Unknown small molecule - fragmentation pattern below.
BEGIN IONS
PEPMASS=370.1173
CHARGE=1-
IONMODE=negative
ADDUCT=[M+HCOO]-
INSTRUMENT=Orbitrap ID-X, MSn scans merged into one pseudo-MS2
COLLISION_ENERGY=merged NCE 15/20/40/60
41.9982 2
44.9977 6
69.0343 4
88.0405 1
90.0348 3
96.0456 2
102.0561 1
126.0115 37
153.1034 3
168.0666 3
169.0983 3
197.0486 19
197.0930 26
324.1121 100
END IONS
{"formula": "C15H20ClN3O3", "smiles": "c1cccc(NC(=O)C(C)N2CCC(O)(C(N)=O)CC2)c1Cl"}
